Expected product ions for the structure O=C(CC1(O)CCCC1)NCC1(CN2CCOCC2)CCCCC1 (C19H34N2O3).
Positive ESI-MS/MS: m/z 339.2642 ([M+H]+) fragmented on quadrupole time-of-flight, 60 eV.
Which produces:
mass/charge = 67.054,79.054,81.070,83.085,84.081,88.076,95.086,100.076,109.065,109.101,126.128,196.170
Relative intensity = 59,37,100,12,15,21,26,53,41,46,28,21
annotation = C5H7+,C6H7+,C6H9+,C6H11+,C5H10N+,C4H10NO+,C7H11+,C5H10NO+,C7H9O+,C8H13+,C8H16N+,C12H22NO+
CCS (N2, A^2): 183.2
